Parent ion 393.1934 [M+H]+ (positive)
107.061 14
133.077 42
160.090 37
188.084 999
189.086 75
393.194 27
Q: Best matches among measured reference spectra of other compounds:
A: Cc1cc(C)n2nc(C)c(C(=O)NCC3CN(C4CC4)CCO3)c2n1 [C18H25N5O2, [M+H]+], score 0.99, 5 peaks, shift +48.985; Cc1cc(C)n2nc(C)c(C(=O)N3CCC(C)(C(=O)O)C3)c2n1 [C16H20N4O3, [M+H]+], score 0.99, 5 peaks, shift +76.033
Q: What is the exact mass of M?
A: 392.1848
Q: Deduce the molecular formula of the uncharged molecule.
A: C22H24N4O3
Q: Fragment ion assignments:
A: 188.084 C10H10N3O+
Q: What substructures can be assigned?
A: carboxylic acid, amide, benzene ring, piperidine, pyrazole, pyrimidine
Q: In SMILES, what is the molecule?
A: Cc1cc(C)n2nc(C)c(C(=O)N3CCC(C(=O)O)(c4ccccc4)CC3)c2n1
Q: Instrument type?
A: Bruker timsTOF Pro 2
Q: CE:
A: stepped 20/40/60 eV
Q: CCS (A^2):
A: 196.9
